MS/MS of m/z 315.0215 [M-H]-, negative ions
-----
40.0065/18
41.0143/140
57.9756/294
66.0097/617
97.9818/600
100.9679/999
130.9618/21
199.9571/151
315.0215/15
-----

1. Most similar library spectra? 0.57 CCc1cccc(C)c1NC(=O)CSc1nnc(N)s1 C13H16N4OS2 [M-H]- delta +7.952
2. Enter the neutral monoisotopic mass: 316.0276
3. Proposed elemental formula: C8H11F3N4O2S2
4. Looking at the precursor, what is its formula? C8H10F3N4O2S2-
5. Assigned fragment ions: 199.9571 C3HF3N3S2-; 100.9679 CF3S-; 97.9818 C2N3S-
6. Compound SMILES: S(c1nnc(NC(=O)NCC(C)CO)s1)C(F)(F)F
7. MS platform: Orbitrap ID-X, MSn scans merged into one pseudo-MS2
8. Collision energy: merged NCE 20/30/40/60
